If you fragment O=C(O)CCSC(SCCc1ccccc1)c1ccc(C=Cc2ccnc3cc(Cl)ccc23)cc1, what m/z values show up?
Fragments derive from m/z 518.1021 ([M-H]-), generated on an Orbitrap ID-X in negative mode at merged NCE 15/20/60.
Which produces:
intense, over 30% | 137.043
moderate, 5 to 30% | 58.996; 91.055; 135.027; 310.045; 518.101
faint, up to 5% | 446.079
